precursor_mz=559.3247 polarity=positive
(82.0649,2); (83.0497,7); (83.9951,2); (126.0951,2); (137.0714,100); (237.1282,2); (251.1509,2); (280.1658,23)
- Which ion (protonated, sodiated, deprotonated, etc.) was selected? [2M+H]+
- Formula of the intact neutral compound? C14H21N3O3
- Enter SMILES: N1(C(=O)c2cn(C)nc2CC)CCOC2(CCOC2)C1
- Which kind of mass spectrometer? Bruker timsTOF Pro 2
- CE: 60 eV
- Collision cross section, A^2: 221.9
